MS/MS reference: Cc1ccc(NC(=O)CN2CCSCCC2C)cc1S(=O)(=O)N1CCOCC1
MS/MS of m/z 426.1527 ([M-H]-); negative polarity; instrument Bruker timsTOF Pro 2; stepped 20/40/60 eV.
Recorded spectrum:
#;m/z;intensity
1;150.023;23
2;169.020;8
3;196.007;8
4;255.081;28
5;340.134;12
6;366.149;7
7;392.165;16
8;426.153;100
CCS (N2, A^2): 200.1
